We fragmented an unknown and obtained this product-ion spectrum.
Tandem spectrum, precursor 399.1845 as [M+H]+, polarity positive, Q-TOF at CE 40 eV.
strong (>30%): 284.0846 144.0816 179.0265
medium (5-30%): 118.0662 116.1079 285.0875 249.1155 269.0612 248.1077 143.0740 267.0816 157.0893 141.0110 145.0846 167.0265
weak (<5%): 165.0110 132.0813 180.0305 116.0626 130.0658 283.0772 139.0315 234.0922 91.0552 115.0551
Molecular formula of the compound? C23H27ClN2O2. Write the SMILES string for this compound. OCC1CCN(Cc2ccccc2NCC2=Cc3cc(Cl)ccc3OC2)CC1.
